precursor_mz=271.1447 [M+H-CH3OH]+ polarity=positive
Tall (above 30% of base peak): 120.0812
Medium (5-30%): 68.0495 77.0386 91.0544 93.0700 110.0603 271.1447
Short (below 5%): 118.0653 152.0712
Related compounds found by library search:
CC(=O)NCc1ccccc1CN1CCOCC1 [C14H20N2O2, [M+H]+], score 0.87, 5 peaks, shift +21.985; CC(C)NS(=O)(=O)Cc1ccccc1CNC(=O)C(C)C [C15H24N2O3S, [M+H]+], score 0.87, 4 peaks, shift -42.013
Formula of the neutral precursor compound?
C17H22N2O3
Major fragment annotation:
120.0812 C8H10N+; 110.0603 C6H8NO+; 93.0700 C7H9+; 91.0544 C7H7+; 77.0386 C6H5+; 68.0495 C4H6N+
Any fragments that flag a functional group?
91.0544 = benzyl/tropylium, 77.0386 = phenyl
Identify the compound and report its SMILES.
C(CC(=O)NCc1ccccc1COC)c1c(C)noc1C
Instrument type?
Bruker timsTOF Pro 2
Collision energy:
20/40/60 eV combined
CCS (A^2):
153.6
